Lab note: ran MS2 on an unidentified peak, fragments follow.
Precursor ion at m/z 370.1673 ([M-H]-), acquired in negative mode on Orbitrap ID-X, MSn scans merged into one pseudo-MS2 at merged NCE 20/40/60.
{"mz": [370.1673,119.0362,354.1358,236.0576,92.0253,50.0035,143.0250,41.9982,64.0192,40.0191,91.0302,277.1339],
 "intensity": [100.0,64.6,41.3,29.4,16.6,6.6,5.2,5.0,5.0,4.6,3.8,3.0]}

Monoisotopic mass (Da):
371.1746
Proposed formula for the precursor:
C22H20N5O-
Fragment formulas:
354.1358 C21H16N5O-, 236.0576 C12H6N5O-, 119.0362 C5H3N4-, 41.9982 CNO-
m/z 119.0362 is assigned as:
C5H3N4-
Going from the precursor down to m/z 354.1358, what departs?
CH4
List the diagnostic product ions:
41.9982 = cyanate
What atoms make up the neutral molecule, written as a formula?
C22H21N5O
Compute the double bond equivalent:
15
Moieties:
amide; benzene ring
Annotation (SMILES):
CC(C)(C)c1ccc(C(=O)Nc2cccc(-c3ccc4nncn4n3)c2)cc1
